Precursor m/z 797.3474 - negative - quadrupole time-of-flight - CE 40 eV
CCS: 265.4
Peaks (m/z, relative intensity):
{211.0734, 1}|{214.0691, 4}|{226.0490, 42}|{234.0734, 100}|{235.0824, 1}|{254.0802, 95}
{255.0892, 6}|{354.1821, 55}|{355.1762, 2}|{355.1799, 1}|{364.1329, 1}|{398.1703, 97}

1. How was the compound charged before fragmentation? [2M-H]-
2. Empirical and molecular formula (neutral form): C19H24F3N3O3
3. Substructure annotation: carboxylic acid; amide; tertiary amine; aniline nitrogen; benzene ring; piperazine; trifluoromethyl
4. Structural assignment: CN1CCN(c2ccc(C(F)(F)F)cc2CNC(=O)C2(C(=O)O)CCC2)CC1
